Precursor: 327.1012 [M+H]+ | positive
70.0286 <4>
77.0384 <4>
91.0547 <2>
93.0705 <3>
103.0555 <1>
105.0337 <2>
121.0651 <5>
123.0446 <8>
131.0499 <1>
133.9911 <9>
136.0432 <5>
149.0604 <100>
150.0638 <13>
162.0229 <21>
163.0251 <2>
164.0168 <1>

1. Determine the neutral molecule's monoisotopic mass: 326.0936
2. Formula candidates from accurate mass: C14H18N2O5S (+0.9 ppm), C6H18Cl2F2N8O (-2.9 ppm), C12H17F3N2O3S (+8.4 ppm); 78 CHNOPSFCl formulas within 10 ppm
3. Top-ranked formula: C14H18N2O5S
4. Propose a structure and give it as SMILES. C1CN(C(=O)NCc2ccc3c(c2)OCCO3)CCS1(=O)=O
5. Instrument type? Bruker timsTOF Pro 2
6. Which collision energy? 40 eV
7. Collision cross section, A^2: 176.7
